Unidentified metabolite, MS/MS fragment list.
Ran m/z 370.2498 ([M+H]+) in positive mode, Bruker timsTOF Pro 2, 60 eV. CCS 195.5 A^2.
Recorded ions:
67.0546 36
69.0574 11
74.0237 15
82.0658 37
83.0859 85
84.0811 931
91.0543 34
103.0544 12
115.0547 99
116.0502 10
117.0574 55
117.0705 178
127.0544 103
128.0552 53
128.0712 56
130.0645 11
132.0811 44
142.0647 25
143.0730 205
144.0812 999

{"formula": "C22H31N3O2", "groups": "urea, benzene ring, indole, piperidine", "smiles": "O=C(NCCc1c[nH]c2ccccc12)N1CCC(OCC2CCCC2)CC1"}
